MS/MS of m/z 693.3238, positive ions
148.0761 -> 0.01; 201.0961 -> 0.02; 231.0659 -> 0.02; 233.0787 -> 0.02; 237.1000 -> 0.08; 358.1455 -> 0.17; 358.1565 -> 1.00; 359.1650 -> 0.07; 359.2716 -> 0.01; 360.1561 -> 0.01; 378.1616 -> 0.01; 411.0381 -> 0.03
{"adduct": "[2M+Na]+", "formula": "C17H25N3O2S", "smiles": "c1cnc(SC(C)C(=O)N2CCCC2)c(C(=O)N(CC)CC)c1", "instrument": "Bruker timsTOF Pro 2", "collision_energy": "60 eV", "ccs": "254.3"}
